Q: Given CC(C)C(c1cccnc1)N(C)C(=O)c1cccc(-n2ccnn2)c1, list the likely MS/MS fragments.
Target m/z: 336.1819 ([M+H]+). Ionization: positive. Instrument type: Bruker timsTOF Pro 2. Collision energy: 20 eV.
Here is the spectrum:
strong (>30%): 308.176 336.182
medium (5-30%): 118.066 134.097 136.112 144.045 157.076
weak (<5%): 92.050
